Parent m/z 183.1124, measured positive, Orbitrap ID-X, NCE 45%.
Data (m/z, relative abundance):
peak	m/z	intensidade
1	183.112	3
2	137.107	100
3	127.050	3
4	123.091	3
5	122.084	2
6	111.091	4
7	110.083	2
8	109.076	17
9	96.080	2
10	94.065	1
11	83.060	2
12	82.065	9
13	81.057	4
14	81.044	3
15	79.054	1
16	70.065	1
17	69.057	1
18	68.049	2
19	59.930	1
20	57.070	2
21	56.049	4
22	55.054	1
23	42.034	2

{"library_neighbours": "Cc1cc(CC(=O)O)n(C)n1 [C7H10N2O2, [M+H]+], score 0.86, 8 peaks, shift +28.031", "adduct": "[M+H]+", "candidate_formulas": "C9H14N2O2 (-2.2 ppm), C4H15ClN6 (+2.5 ppm)", "formula": "C9H14N2O2", "fragments": "137.107 C8H13N2+; 111.091 C6H11N2+; 109.076 C6H9N2+", "neutral_losses": "CH2O2 (formic acid (or H2O + CO)) to 137.107", "smiles": "Cc1nn(C)c(C)c1C(C)C(=O)O"}
